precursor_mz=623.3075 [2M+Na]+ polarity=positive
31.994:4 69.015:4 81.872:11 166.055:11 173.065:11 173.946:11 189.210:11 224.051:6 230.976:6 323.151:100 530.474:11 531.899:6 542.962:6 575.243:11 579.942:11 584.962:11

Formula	C16H20N4O2
Rdbe	9
Instrument	Bruker timsTOF Pro 2
Collision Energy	40 eV
Ccs	270.1
